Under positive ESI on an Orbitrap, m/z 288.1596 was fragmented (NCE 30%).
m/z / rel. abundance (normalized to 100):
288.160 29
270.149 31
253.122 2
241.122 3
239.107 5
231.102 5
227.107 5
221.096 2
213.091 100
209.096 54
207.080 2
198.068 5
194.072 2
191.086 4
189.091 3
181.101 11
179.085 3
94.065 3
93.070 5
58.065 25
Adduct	[M+H]+
Neutral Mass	287.1521
Formula	C17H21NO3
Precursor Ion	C17H22NO3+
Rdbe	8
Class	Galanthamine-type amaryllidaceae alkaloids
Np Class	Alkaloids > Tyrosine alkaloids > Amarylidaceae alkaloids
Groups	alcohol, methoxy, tertiary amine, benzene ring
Smiles	COc1ccc2c3c1OC1CC(O)C=CC31CCN(C)C2
Name	Epigalantamine
Reported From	Narcissus confusus, Lycoris sanguinea, Lycoris radiata, Leucojum aestivum and others
